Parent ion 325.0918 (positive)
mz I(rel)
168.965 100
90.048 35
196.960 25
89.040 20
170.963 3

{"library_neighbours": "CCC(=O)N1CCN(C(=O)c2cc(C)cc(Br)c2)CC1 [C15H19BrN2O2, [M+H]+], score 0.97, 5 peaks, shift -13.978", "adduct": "[M+H]+", "neutral_mass": "324.0837", "formula": "C15H21BrN2O", "rdbe": "6", "smiles": "Cc1c(Br)cccc1C(=O)N1CCCC(C(C)N)C1", "instrument": "Bruker timsTOF Pro 2", "collision_energy": "60 eV"}
